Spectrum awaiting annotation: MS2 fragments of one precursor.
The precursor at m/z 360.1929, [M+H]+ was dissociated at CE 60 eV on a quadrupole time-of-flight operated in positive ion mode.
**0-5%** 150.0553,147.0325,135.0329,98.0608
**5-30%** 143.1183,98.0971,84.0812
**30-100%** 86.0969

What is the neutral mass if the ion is [M+H]+? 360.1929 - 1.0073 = 359.1856 Da.
50 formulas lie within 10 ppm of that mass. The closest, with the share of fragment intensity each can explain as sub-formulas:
C12H25N9O2S +1.2 ppm, 100%
C19H25N3O4 +3.1 ppm, 100%
C19H26ClN5 -5.7 ppm, 100%
Fragment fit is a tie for C19H25N3O4 and C19H26ClN5. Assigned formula C19H25N3O4 (+3.1 ppm, RDBE 9).
Top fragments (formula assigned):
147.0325 C8H5NO2+, loss of C11H21N2O2
143.1183 C7H15N2O+, loss of C12H11NO3
98.0971 C6H12N+, loss of C13H14N2O4
86.0969 C5H12N+, loss of C14H14N2O4
84.0812 C5H10N+, loss of C14H16N2O4; tetrahydropyridinium (piperidine type)
Parts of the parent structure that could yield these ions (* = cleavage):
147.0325 *Oc1ccc(C#N)cc1OC
143.1183 *NCC(=O)N1CCCCC1
86.0969 *N1CCCCC1
84.0812 *N1CCCCC1
This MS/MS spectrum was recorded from COc1cc(C#N)ccc1OCCCC(=O)NCC(=O)N1CCCCC1, which has the formula C19H25N3O4.
